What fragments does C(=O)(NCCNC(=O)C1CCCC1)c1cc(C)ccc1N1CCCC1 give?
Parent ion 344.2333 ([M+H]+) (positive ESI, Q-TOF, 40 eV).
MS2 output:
112.0871:58 138.1043:23 150.1022:26 154.0664:54 155.0731:199 155.1195:25 170.0973:312 188.1065:999 189.1049:21 189.1263:23 191.1309:36 246.1765:64
Collision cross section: 187.8
